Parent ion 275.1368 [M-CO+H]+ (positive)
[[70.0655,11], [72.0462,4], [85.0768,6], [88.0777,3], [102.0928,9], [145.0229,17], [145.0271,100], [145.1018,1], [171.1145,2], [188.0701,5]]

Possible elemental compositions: C14H17F3N2O2 (+0.7 ppm), C17H19FN2S (-2.8 ppm), C9H18ClF3N6 (+3.6 ppm), C11H24ClFN2O2S (+4.4 ppm), C8H22N4O6S (-5.2 ppm); 38 CHNOPSFCl formulas within 10 ppm
Top-ranked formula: C14H17F3N2O2
Write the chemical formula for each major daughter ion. 145.0271 C7H4F3+, 102.0928 C5H12NO+, 70.0655 C4H8N+
Output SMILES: C(CN1CCN(Cc2cc(F)c(F)cc2F)CC1=O)OC
Can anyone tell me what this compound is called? 1-(2-methoxyethyl)-4-[(2,4,5-trifluorophenyl)methyl]piperazin-2-one
Instrument: Bruker timsTOF Pro 2
Which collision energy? 40 eV
CCS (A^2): 153.5
